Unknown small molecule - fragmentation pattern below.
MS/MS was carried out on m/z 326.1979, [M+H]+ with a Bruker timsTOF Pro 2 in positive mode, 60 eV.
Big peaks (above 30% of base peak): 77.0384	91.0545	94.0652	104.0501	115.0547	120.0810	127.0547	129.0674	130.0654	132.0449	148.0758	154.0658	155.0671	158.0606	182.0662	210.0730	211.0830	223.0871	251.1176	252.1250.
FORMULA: C18H23N5O
SMILES: c1(C(=O)Nc2cccc(CN(C)C)c2)ccc(N2CCCC2)nn1
